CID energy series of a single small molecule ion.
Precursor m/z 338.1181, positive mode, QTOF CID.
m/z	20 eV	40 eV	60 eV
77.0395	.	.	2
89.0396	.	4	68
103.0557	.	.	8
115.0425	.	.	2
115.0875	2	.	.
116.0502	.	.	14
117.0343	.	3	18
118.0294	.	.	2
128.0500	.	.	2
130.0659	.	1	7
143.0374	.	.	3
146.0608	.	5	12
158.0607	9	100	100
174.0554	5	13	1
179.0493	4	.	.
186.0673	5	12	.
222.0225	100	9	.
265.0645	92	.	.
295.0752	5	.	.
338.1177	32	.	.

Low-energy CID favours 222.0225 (C10H8NO3S+), whereas high-energy CID favours 158.0607 (C10H8NO+).
{"adduct": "[M+H]+", "formula": "C15H19N3O4S", "smiles": "Cc1nc(-c2ccc(S(=O)(=O)N(C)CC(=O)N(C)C)cc2)co1", "name": "N,N-dimethyl-2-[N-methyl-4-(2-methyl-1,3-oxazol-4-yl)benzenesulfonamido]acetamide"}
